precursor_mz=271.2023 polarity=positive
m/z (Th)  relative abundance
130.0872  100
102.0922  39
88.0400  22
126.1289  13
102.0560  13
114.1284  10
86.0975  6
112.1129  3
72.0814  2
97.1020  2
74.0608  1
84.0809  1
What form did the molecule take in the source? [M+H]+
Elemental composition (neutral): C14H26N2O3
Fragment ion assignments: 130.0872 C6H12NO2+, 126.1289 C8H16N+, 114.1284 C7H16N+, 112.1129 C7H14N+, 102.0922 C5H12NO+, 102.0560 C4H8NO2+, 88.0400 C3H6NO2+, 86.0975 C5H12N+
Best-matching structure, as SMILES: C1(C)CC(C)CN(C(=O)CN(CCC)CC(=O)O)C1
MS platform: Bruker timsTOF Pro 2
Which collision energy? 40 eV
Collision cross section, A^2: 167.4
